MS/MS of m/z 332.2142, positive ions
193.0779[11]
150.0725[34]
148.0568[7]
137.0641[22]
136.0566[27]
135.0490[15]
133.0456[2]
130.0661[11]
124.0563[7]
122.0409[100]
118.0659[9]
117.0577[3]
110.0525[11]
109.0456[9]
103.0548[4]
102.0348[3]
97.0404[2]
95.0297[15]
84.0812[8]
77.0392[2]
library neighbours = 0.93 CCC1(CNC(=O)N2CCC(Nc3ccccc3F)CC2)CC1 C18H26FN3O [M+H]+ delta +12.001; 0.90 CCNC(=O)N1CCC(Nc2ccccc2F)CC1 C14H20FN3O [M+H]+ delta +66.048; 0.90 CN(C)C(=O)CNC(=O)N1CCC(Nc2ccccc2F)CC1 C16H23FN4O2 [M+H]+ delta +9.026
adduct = [M+H]+
formula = C19H26FN3O
precursor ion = C19H27FN3O+
fragments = 150.0725 C9H9FN+; 137.0641 C8H8FN+; 136.0566 C8H7FN+; 135.0490 C8H6FN+; 122.0409 C7H5FN+
name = N-({[1,1'-bi(cyclopropane)]-1-yl}methyl)-4-[(2-fluorophenyl)amino]piperidine-1-carboxamide
smiles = C1CC(Nc2ccccc2F)CCN1C(=O)NCC1(C2CC2)CC1
instrument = Bruker timsTOF Pro 2
collision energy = 60 eV
ccs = 181.4
